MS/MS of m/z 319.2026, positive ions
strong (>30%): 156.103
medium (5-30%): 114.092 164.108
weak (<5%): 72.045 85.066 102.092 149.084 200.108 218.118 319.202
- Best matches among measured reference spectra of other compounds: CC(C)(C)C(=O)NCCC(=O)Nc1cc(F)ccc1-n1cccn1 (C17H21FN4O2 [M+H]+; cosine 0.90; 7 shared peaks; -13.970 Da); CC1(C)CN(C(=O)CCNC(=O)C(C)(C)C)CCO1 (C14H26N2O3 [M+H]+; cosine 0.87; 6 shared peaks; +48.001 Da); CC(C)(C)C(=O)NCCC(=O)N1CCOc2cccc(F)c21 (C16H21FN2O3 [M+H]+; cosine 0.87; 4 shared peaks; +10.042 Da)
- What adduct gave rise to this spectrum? [M+H]+
- Candidate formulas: C15H27FN2O4 (-0.5 ppm), C16H31O4P (-2.1 ppm), C18H26N2O3 (+3.1 ppm), C13H26F4N2O2 (+7.2 ppm), C13H24F2N6O (-8.3 ppm); 18 CHNOPSFCl formulas within 10 ppm
- What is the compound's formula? C18H26N2O3
- how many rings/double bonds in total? 7
- Annotation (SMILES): COc1ccc2c(c1NC(=O)CCNC(=O)C(C)(C)C)CCC2
- MS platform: Bruker timsTOF Pro 2
- Which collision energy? 20/40/60 eV combined
- CCS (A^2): 181.7
